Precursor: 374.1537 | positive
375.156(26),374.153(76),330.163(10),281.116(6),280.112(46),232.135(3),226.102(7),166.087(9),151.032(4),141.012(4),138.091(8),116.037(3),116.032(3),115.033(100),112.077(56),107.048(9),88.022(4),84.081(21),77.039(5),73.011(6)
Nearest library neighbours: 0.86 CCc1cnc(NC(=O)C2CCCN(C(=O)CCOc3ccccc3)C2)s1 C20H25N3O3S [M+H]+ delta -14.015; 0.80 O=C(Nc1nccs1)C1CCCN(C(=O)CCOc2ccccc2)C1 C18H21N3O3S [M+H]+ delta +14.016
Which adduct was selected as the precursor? [M+H]+
Which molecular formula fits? C19H23N3O3S
Predicted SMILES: Cc1cnc(NC(=O)C2CCN(C(=O)CCOc3ccccc3)CC2)s1
Instrument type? Bruker timsTOF Pro 2
Energy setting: stepped 20/40/60 eV
Collision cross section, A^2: 176.3
